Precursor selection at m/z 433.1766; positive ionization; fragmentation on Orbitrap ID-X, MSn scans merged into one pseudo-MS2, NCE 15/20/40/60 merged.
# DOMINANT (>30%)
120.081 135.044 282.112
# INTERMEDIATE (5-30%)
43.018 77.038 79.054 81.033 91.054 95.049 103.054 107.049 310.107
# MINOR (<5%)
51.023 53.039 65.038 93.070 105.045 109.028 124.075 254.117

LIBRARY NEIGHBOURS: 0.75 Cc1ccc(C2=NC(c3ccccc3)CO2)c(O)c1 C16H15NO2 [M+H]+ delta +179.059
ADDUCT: [M+H]+
FORMULA: C25H24N2O5
FRAGMENTS: 310.107 C18H16NO4+; 282.112 C17H16NO3+; 135.044 C8H7O2+; 120.081 C8H10N+; 107.049 C7H7O+; 103.054 C8H7+; 77.038 C6H5+; 43.018 C2H3O+
DIAGNOSTIC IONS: 120.081 = phenylalanine immonium, 91.054 = benzyl/tropylium, 77.038 = phenyl
NAME: EiM08-08788
SMILES: c1ccc(OC)cc1NC(=O)C(Cc1ccccc1)NC(=O)C1COc2ccccc2O1
